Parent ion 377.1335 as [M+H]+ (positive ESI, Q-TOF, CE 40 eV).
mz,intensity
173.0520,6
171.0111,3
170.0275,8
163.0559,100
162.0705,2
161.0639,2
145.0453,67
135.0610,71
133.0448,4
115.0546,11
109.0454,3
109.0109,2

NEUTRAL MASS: 376.1257
PRECURSOR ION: C19H22FN2O3S+
FRAGMENTS: 170.0275 C7H8NO2S+, 163.0559 C10H8FO+, 145.0453 C10H6F+, 135.0610 C9H8F+, 115.0546 C9H7+
FORMULA: C19H21FN2O3S
RDBE: 10
SMILES: C1(C(=O)NCc2ccccc2S(=O)(=O)N(C)C)CC1c1ccccc1F
